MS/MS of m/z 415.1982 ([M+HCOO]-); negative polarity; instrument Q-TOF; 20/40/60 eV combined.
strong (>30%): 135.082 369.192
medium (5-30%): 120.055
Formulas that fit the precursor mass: C20H26N4O3 (-1.3 ppm), C19H30O7 (+2.3 ppm), C13H26N10OS (-3.2 ppm), C11H31N8O2PS (-7.7 ppm); 57 CHNOPSFCl formulas within 10 ppm. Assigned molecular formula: C20H26N4O3. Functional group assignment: amide, lactam, benzene ring, pyrazole. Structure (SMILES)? Cc1cc(N2CCC(NC(=O)COc3cccc(C(C)C)c3)C2=O)n(C)n1.
